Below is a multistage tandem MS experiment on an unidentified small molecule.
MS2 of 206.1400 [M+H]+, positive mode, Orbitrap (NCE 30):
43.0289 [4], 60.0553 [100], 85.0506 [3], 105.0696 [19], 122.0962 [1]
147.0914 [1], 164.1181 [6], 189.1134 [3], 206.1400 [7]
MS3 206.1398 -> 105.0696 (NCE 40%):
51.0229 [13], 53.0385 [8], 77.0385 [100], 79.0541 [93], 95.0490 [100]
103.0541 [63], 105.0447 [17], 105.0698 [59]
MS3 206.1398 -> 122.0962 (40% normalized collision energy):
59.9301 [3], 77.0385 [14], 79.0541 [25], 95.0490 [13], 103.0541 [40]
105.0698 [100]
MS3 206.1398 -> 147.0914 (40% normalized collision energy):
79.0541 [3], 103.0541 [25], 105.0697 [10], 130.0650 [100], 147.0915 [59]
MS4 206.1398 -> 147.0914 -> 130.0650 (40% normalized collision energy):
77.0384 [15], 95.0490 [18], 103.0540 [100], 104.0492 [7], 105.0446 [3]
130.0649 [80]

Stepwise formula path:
C10H16N5+ -(C2H7N5)-> C8H9+
C10H16N5+ -(CH5N3)-> C9H11N2+ -(H3N)-> C9H8N+
FORMULA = C10H15N5
CLASS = Guanidines
SMILES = NC(N)=NC(N)=NCCc1ccccc1
NAME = Phenformin
